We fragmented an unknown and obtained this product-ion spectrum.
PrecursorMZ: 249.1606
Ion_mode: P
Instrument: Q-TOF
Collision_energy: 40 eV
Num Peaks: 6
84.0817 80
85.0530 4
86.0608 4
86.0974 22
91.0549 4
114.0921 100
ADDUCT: [M+H]+
FORMULA: C14H20N2O2
SMILES: c1ccc(C)cc1NC(=O)C1CN(CC)CCO1
NAME: 4-ethyl-N-(3-methylphenyl)morpholine-2-carboxamide
